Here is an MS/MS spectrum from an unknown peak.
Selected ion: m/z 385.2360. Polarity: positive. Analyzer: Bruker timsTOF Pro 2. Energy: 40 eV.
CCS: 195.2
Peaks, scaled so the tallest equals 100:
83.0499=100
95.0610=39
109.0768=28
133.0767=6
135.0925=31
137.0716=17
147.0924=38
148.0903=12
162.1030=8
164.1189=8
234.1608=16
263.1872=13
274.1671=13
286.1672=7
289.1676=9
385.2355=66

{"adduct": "[M+H]+", "formula": "C20H28N6O2", "groups": "amide; pyrrolidine; imidazole; pyrazole", "smiles": "Cc1cnn(CC(=O)N2CC(CNC(=O)C3(C)CC3)C(c3cncn3C)C2)c1"}
